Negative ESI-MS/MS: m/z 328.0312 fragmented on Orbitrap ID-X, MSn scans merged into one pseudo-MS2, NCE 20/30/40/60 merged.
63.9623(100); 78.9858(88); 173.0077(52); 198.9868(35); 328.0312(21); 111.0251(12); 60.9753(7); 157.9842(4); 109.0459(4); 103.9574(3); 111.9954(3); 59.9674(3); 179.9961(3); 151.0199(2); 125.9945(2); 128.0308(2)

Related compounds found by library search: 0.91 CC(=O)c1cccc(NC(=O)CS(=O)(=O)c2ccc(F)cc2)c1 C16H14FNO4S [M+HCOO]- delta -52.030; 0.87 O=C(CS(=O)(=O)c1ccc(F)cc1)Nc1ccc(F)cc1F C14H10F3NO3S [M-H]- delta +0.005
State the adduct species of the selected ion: [M-H]-
Which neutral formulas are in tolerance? C7H13F5N3O2PS (-0.5 ppm), C16H12ClN3OS (-1.5 ppm), C7H14F3NO8S (-2.3 ppm); 45 CHNOPSFCl formulas within 5 ppm
Which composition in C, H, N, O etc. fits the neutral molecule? C16H12ClN3OS
Give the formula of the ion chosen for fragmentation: C16H11ClN3OS-
Which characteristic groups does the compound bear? amide; benzene ring; pyridine; thiazole; aryl chloride
In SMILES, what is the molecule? c1(C)sc(NC(=O)c2cccnc2Cl)nc1-c1ccccc1
